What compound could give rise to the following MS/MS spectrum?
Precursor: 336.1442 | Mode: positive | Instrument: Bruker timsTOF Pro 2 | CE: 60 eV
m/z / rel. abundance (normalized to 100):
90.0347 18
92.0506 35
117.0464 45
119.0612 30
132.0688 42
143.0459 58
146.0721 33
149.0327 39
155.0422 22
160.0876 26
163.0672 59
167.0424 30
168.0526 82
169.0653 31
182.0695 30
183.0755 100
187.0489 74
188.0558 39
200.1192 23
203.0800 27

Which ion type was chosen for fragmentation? [M+H]+. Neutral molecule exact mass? 335.1358. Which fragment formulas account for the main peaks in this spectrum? 188.0558 C8H7F3N2+, 187.0489 C8H6F3N2+, 183.0755 C9H9F2N2+, 163.0672 C9H8FN2+, 149.0327 C5H4F3N2+, 146.0721 C8H8N3+, 117.0464 C7H5N2+, 92.0506 C6H6N+. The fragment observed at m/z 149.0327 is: C5H4F3N2+. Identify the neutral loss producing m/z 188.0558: C8H10N3. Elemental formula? C16H16F3N5. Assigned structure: Cc1ccc(C#N)c(N2CCCC(c3ncc(C(F)(F)F)[nH]3)C2)n1.
